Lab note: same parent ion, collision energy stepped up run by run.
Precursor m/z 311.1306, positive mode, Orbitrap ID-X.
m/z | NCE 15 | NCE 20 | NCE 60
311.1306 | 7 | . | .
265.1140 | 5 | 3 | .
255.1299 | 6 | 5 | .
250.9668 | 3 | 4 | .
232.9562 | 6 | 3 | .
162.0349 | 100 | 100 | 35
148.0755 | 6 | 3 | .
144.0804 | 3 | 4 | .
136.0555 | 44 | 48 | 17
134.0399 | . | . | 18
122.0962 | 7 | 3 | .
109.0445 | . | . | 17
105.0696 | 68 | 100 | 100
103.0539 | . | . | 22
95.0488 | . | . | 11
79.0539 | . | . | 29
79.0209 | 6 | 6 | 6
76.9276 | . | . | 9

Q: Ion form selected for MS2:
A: [M+H]+
Q: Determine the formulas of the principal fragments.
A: 109.0445 C7H6F+, 105.0696 C8H9+, 103.0539 C8H7+, 79.0539 C6H7+
Q: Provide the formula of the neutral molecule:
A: C17H15FN4O
Q: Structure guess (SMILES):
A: c1ccc(-n2cc(C(=O)NCCc3ccccc3)nn2)cc1F
